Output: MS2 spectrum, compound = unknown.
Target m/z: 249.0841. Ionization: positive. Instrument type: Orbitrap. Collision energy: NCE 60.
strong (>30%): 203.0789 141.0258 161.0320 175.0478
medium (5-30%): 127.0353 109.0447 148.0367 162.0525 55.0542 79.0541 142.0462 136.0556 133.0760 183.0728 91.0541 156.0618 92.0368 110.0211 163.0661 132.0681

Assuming [M+H]+, subtracting the adduct gives 249.0841 - 1.0073 = 248.0768 Da for the neutral.
A 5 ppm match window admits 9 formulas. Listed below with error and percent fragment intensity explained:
C8H8N8O2 -0.8 ppm, 67%
C10H11F3N2O2 -1.8 ppm, 99%
C7H12N4O6 +4.6 ppm, 65%
In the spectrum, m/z 141.0258 is attributed to C6H3F2N2+ from C10H11F3N2O2, which C8H8N8O2 cannot reproduce.
Record: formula C10H11F3N2O2; mass accuracy -1.8 ppm; RDBE 5; chosen by fragment support.
Sub-formulas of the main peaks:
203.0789 C9H10F3N2+, loss of formic acid (or H2O + CO) (CH2O2)
175.0478 C7H6F3N2+, loss of C3H6O2
161.0320 C6H4F3N2+, loss of C4H8O2
141.0258 C6H3F2N2+, loss of C4H9FO2
55.0542 C4H7+, loss of C6H5F3N2O2
All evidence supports C10H11F3N2O2 with the connectivity O=C(O)Cn1nc(C(F)(F)F)c2c1CCCC2.
